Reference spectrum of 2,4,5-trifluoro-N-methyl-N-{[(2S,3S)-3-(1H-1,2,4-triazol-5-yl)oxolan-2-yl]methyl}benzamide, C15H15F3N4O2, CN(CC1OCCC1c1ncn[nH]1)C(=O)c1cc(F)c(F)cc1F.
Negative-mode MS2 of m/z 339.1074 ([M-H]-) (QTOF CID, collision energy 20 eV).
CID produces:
Mass | Abund [%] | assignment
339.1079 | 100 | C15H14F3N4O2-
289.0911 | 47 | C14H11F2N4O-
319.1014 | 31 | C15H13F2N4O2-
131.0121 | 21 | C6H2F3-
188.0327 | 14 | C8H5F3NO-
120.0572 | 11 | C6H6N3-
274.0670 | 6 | 
196.0324 | 6 | 
301.0916 | 6 | 
232.0690 | 5 | 
CCS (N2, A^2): 169.6
